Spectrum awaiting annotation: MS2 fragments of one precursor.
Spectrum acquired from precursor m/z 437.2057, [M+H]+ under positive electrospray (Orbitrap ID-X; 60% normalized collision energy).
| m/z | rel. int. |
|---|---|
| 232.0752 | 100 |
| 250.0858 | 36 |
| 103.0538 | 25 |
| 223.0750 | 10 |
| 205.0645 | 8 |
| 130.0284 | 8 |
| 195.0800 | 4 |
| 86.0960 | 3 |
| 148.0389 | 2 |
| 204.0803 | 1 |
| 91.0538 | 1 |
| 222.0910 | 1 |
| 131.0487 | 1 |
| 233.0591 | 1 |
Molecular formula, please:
C25H28N2O5
Canonical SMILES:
CCOC(=O)C(CC(C)C)NC(=O)C(Cc1ccccc1)N1C(=O)c2ccccc2C1=O
